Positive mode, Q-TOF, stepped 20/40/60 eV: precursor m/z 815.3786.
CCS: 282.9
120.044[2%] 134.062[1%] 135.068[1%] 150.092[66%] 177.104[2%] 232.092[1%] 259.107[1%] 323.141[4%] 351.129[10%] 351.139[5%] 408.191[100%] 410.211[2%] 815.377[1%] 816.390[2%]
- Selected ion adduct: [2M+H]+
- Molecular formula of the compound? C23H25N3O4
- Molecular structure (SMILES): COc1ccc(C)cc1N1CC(C(=O)Nc2cccc(C(=O)NC3CC3)c2)CC1=O
